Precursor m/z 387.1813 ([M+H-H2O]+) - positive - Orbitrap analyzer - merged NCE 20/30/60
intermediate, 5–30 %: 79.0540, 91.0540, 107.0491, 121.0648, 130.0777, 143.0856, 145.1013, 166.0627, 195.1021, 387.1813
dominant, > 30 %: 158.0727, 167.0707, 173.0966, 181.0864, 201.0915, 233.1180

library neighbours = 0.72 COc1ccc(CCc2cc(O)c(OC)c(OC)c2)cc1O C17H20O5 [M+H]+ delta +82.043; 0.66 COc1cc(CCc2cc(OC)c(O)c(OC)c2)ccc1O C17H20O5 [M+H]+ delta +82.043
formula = C22H28O7
fragments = 233.1180 C14H17O3+; 201.0915 C13H13O2+; 181.0864 C10H13O3+; 173.0966 C12H13O+; 167.0707 C9H11O3+; 158.0727 C11H10O+; 145.1013 C11H13+; 91.0540 C7H7+
diagnostic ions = 91.0540 = benzyl/tropylium
name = Fragransin B2
smiles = COc1cc(C2OC(c3cc(OC)c(O)c(OC)c3)C(C)C2C)cc(OC)c1O
